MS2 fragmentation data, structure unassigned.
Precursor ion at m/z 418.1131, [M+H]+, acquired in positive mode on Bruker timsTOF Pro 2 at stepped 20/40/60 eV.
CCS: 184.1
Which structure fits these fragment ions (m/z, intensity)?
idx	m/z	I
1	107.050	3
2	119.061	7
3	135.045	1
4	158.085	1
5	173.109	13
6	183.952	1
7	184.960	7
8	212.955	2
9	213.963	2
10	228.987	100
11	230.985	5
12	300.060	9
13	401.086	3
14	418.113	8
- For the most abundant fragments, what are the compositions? 300.060 C13H19BrNO2+; 228.987 C9H10BrO2+; 173.109 C11H13N2+
- If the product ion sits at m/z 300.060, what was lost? C7H6N2
- Notable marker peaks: 107.050 = hydroxybenzyl
- Neutral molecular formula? C20H24BrN3O2
- What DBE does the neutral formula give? 10
- Structure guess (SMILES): COc1cc(Br)c(CNC(c2nc3ccccc3[nH]2)C(C)C)cc1OC
